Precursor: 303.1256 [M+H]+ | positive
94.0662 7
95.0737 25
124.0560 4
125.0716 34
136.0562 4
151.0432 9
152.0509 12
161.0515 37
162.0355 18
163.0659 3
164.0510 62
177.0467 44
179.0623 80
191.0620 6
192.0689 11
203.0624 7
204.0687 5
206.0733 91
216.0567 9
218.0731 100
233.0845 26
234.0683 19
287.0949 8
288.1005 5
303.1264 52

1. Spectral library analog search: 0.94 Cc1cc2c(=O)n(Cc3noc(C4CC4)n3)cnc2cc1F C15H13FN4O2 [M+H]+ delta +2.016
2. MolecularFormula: C15H15FN4O2
3. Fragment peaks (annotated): 179.0623 C9H8FN2O+; 177.0467 C9H6FN2O+; 161.0515 C9H6FN2+
4. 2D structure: Fc1cc2ncn(Cc3noc(C(C)C)n3)c(=O)c2cc1C
5. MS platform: Bruker timsTOF Pro 2
6. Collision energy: 40 eV
7. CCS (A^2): 172.4
